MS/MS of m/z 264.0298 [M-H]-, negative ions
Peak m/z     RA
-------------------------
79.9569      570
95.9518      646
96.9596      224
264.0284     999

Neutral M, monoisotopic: 265.0369. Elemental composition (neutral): C7H11N3O6S. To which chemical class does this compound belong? Carboxylic acids and derivatives / Amino acids, peptides, and analogues. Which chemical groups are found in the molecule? amide; urea; piperidine. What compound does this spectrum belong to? Avibactam. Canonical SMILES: NC(=O)C1CCC2CN1C(=O)N2OS(=O)(=O)O. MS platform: Orbitrap ID-X. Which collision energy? NCE 20/30/60 merged.
